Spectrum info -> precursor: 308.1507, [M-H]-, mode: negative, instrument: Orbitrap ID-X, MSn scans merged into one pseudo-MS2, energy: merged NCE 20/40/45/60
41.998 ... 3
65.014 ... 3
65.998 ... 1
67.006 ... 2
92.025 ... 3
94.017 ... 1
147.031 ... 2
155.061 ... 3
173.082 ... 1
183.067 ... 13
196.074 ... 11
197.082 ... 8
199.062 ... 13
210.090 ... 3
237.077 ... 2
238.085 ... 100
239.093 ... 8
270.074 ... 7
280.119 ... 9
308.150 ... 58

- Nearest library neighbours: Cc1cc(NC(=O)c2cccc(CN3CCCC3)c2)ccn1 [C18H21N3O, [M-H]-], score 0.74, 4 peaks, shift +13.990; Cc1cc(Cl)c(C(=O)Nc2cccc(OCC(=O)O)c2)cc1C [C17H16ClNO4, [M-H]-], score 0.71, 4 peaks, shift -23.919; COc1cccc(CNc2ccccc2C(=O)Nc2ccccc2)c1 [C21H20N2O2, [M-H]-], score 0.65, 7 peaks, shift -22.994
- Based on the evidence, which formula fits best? C17H19N5O
- Diagnostic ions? 41.998 = cyanate
- Present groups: tertiary amine; benzene ring; pyrrolidine; pyrimidine
- State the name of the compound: 2-(3-METHYLPHENYL)-5-[(PYRROLIDIN-1-YL)METHYL]-4H,7H-[1,2,4]TRIAZOLO[1,5-A]PYRIMIDIN-7-ONE
- Assigned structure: Cc1cccc(-c2nc3nc(CN4CCCC4)cc(=O)n3[nH]2)c1
